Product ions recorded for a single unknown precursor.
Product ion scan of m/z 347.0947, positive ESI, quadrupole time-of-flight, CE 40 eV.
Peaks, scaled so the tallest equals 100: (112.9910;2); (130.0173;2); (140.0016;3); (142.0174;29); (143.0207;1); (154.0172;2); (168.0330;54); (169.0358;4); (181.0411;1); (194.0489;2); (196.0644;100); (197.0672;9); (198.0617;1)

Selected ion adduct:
[M+H]+
Neutral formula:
C13H19ClN4O3S
Can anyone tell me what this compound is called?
4-{[1-(5-chloropyrimidin-2-yl)piperidin-3-yl]sulfonyl}morpholine
Candidate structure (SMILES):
O=S(=O)(C1CCCN(c2ncc(Cl)cn2)C1)N1CCOCC1
